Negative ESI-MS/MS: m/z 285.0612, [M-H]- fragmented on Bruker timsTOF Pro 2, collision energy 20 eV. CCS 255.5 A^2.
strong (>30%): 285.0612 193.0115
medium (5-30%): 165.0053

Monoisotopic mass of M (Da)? 286.0688
Formula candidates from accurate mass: C14H11FN4S (-1.3 ppm), C9H15FO9 (-5.4 ppm), C10H19FO4S2 (-8.4 ppm); 40 CHNOPSFCl formulas within 10 ppm
What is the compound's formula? C14H11FN4S
Inferred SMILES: n1nc(-c2ccccc2F)[nH]c1SCc1cccnc1
